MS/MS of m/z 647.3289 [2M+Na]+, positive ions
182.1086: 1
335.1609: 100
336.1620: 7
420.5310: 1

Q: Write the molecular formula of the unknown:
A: C16H20N6O
Q: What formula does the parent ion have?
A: C32H40N12NaO2+
Q: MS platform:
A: Bruker timsTOF Pro 2
Q: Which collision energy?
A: 60 eV
Q: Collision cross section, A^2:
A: 273.6
